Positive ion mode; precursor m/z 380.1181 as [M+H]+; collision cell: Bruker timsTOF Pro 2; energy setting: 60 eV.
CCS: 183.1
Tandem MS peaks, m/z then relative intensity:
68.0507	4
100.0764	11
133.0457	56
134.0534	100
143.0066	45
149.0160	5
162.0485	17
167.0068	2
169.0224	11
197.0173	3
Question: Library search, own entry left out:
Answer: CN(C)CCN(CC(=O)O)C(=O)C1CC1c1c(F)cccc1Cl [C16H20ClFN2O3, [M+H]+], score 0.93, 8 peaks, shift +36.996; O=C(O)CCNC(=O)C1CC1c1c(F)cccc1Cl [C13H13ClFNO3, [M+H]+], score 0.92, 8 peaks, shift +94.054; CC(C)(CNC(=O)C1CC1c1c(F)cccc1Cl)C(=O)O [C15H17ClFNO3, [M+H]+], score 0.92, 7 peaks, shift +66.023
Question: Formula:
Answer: C18H19ClFN3O3
Question: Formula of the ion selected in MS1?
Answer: C18H20ClFN3O3+
Question: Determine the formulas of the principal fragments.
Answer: 169.0224 C9H7ClF+, 143.0066 C7H5ClF+, 134.0534 C9H7F+, 133.0457 C9H6F+, 100.0764 C5H10NO+
Question: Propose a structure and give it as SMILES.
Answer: C1(OC)CC(c2nnc(C)o2)N(C(=O)C2CC2c2c(F)cccc2Cl)C1
